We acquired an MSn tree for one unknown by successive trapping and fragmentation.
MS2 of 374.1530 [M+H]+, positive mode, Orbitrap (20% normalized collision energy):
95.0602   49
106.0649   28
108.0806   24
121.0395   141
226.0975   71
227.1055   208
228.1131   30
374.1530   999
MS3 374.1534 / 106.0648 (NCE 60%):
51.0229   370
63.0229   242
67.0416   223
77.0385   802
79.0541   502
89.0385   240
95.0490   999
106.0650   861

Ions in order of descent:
C19H24N3O3S+, minus C12H16N2O3S gives C7H8N+
Anyone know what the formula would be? C19H23N3O3S. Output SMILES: O=C(Nc1cccnc1)Nc1cccc(CS(=O)(=O)C2CCCCC2)c1.
